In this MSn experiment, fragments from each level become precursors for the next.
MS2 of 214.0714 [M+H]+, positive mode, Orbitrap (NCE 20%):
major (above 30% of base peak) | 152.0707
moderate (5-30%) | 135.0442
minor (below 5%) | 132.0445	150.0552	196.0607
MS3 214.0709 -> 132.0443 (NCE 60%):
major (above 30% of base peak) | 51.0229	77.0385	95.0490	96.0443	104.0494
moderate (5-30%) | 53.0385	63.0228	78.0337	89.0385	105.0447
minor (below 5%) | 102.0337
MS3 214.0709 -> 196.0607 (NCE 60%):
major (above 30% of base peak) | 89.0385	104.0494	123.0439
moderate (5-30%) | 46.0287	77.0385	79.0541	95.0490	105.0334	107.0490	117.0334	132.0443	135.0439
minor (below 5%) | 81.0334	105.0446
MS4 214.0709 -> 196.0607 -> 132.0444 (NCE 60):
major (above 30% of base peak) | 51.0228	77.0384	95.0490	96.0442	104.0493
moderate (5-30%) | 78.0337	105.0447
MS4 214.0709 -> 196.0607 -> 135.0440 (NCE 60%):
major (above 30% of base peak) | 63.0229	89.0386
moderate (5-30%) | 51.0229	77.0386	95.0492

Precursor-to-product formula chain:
C9H12NO5+ -(CH6O4)-> C8H6NO+
C9H12NO5+ -(H2O)-> C9H10NO4+ -(CH4O3)-> C8H6NO+
C9H12NO5+ -(H2O)-> C9H10NO4+ -(CH3NO2)-> C8H7O2+
Formula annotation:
C9H11NO5
Which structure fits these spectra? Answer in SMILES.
NC(C(=O)O)C(O)c1ccc(O)c(O)c1
Assigned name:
droxidopa
